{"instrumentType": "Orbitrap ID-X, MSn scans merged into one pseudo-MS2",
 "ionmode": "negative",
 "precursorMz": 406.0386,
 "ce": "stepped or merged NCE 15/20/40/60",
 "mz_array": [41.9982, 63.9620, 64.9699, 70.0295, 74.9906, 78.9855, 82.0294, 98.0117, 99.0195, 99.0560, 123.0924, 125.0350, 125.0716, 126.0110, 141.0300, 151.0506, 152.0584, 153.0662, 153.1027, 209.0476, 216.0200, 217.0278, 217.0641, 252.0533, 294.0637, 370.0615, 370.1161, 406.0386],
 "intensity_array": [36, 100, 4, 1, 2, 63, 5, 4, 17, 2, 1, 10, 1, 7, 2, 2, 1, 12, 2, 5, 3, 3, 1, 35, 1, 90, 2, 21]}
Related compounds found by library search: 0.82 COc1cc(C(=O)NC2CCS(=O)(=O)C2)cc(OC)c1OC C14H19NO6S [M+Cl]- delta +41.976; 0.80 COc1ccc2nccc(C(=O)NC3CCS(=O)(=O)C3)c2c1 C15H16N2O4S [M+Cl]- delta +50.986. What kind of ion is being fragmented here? [M+Cl]-. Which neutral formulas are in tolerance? C17H9N9S (-2.6 ppm), C11H20Cl2N5O3P (+3.0 ppm), C11H14ClN9O2S (+3.3 ppm), C21H10FN3O3 (-3.8 ppm), C15H18ClN3O4S (-3.9 ppm); 75 CHNOPSFCl formulas within 5 ppm. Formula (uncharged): C15H18ClN3O4S. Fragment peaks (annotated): 370.0615 C15H17ClN3O4S-, 252.0533 C11H11ClN3O2-, 153.0662 C7H9N2O2-, 125.0350 C5H5N2O2-, 99.0195 C3H3N2O2-, 78.9855 CH3O2S-, 63.9620 O2S-, 41.9982 CNO-. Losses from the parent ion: ClH (hydrogen chloride) to 370.0615. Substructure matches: amide; sulfone; urea; benzene ring; aryl chloride. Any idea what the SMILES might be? c1(N2CCN(CC(=O)NC3CCS(=O)(=O)C3)C2=O)cccc(Cl)c1.
